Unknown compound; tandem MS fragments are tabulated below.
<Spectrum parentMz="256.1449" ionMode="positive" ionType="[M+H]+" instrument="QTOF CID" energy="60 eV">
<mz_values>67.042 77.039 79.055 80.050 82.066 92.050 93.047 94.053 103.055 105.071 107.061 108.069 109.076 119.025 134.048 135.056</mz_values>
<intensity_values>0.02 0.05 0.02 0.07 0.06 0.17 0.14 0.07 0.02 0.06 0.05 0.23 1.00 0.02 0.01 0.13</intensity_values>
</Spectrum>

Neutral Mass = 255.1372
Precursor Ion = C15H18N3O+
Fragments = 135.056 C7H7N2O+; 109.076 C6H9N2+; 108.069 C6H8N2+; 105.071 C8H9+; 94.053 C5H6N2+; 93.047 C5H5N2+; 92.050 C6H6N+; 80.050 C5H6N+
Diagnostic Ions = 77.039 = phenyl
Formula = C15H17N3O
Rdbe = 9
Groups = urea; benzene ring; pyridine
Smiles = Cc1ccccc1CNC(=O)Nc1ccncc1C
